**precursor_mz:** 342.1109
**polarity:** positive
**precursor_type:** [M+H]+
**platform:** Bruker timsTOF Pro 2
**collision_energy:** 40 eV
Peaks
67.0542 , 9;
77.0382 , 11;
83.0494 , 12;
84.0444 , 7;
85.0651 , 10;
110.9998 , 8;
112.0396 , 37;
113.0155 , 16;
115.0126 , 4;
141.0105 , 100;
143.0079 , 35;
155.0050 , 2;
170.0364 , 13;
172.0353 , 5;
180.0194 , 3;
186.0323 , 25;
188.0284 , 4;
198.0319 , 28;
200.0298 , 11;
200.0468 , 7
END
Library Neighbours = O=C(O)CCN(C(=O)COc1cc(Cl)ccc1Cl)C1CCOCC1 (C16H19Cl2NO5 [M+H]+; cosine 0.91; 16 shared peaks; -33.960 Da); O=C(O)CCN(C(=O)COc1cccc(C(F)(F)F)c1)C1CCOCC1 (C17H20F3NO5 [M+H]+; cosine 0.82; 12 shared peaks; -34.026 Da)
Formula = C16H20ClNO5
Fragments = 198.0319 C9H9ClNO2+, 186.0323 C8H9ClNO2+, 141.0105 C7H6ClO+, 113.0155 C6H6Cl+, 112.0396 C5H6NO2+
Diagnostic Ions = 77.0382 = phenyl
Rdbe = 7
Smiles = c1(Cl)ccccc1OCC(=O)N(CCC(=O)O)C1CCOCC1
Name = 3-[2-(2-chlorophenoxy)-N-(oxan-4-yl)acetamido]propanoic acid
